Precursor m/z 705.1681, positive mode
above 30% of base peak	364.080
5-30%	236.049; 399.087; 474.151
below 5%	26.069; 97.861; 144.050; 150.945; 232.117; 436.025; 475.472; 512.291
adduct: [2M+Na]+
formula: C16H17F2NO3S
rdbe: 8
smiles: COc1cc(C(C)Nc2ccc(F)c(F)c2)ccc1S(C)(=O)=O
instrument: Bruker timsTOF Pro 2
collision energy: 60 eV
ccs: 243.9
